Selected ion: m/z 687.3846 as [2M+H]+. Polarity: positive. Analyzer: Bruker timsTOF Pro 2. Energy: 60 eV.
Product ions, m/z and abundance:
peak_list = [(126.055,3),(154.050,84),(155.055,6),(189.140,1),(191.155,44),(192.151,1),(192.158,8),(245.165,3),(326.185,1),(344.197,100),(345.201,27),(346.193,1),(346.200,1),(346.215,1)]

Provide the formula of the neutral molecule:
C19H25N3O3
Precursor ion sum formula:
C38H51N6O6+
Which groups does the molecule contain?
amide; imide; aniline nitrogen; benzene ring
SMILES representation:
O=C(CCN1C(=O)CCC1=O)Nc1cccc(N2CCCCCC2)c1
